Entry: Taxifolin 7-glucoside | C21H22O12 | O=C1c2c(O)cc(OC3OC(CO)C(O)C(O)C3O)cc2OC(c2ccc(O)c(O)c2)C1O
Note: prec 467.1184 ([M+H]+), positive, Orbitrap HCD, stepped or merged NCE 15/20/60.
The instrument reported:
Intense (> 30 %) at m/z 305.066 [C15H13O7+] 153.018 [C7H5O4+] 149.023 [C8H5O3+].
Moderate (5–30 %) at m/z 231.065 [C13H11O4+] 259.060 [C14H11O5+] 123.044 [C7H7O2+] 287.055 [C15H11O6+] 195.028 [C9H7O5+] 167.034 [C8H7O4+] 213.055 [C13H9O3+].
Faint (≤ 5 %) at m/z 241.049 [C14H9O4+] 111.044 [C6H7O2+] 139.039 [C7H7O3+] 121.028 [C7H5O2+].
